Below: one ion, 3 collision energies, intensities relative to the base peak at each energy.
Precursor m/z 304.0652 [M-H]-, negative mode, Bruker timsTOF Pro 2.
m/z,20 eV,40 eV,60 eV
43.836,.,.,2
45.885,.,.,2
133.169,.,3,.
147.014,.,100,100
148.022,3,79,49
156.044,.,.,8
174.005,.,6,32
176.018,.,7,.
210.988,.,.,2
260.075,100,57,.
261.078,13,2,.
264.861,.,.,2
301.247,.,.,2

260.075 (C14H14NO2S-) is most intense at low collision energy but is overtaken by 147.014 (C8H5NS-) at high collision energy.
{"fragments": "260.075 C14H14NO2S-; 174.005 C9H4NOS-; 148.022 C8H6NS-; 147.014 C8H5NS-", "formula": "C15H15NO4S", "smiles": "O=C(COCC1CC1)Nc1ccc2sc(C(=O)O)cc2c1"}
